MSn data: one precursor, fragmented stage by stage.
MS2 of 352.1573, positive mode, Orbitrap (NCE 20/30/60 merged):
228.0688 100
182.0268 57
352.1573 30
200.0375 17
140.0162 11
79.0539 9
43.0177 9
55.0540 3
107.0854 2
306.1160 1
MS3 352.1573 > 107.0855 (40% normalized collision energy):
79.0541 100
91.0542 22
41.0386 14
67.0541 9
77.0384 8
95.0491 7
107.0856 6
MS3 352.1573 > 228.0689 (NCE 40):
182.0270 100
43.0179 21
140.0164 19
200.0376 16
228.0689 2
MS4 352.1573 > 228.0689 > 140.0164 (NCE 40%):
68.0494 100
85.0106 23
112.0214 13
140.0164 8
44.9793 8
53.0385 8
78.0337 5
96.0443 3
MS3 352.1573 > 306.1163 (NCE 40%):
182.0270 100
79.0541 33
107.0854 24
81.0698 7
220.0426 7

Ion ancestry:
C18H26NO4S+ -(C10H15NO4S)-> C8H11+
C18H26NO4S+ -(C8H12O)-> C10H14NO3S+
C18H26NO4S+ -(C2H6O)-> C16H20NO3S+
Which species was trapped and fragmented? [M+H]+
Neutral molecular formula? C18H25NO4S
Enter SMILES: c1(NC(=O)CCC2CCCC2)sc(C(C)=O)c(C)c1C(=O)OCC
Record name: ethyl 5-acetyl-2-[(3-cyclopentylpropanoyl)amino]-4-methyl-3-thiophenecarboxylate
